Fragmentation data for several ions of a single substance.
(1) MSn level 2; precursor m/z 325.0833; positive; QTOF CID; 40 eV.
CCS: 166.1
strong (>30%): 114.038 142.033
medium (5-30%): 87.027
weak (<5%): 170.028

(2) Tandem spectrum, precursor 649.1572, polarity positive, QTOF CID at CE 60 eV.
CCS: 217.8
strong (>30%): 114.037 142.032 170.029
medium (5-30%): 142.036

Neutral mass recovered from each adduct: 324.0760 from 325.0833 as [M+H]+, 324.0750 from 649.1572 as [2M+H]+.
{"formula": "C12H15F3N2O3S", "fragments": "from the [2M+H]+ precursor, 142.032 C6H8NOS+; 114.037 C5H8NS+", "smiles": "c1(C)sc(=O)n(CC(=O)N2CCC(O)(C(F)(F)F)C2)c1C", "name": "3-{2-[3-hydroxy-3-(trifluoromethyl)pyrrolidin-1-yl]-2-oxoethyl}-4,5-dimethyl-2,3-dihydro-1,3-thiazol-2-one"}
